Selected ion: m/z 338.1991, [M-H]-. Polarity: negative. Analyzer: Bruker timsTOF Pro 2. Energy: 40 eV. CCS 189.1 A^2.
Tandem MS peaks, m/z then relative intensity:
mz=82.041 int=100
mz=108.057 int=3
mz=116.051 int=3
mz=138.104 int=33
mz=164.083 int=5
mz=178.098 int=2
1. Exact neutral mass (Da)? 339.2059
2. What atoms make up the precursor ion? C19H24N5O-
3. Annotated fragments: 164.083 C8H10N3O-; 138.104 C7H12N3-; 116.051 C8H6N-; 108.057 C5H6N3-; 82.041 C3H4N3-
4. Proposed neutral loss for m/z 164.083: C11H14N2
5. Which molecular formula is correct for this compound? C19H25N5O
6. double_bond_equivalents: 10
7. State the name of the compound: N-[1-(butan-2-yl)-1H-pyrazol-5-yl]-2-{[(3-cyanophenyl)methyl](methyl)amino}propanamide
8. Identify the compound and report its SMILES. CCC(C)n1nccc1NC(=O)C(C)N(C)Cc1cccc(C#N)c1
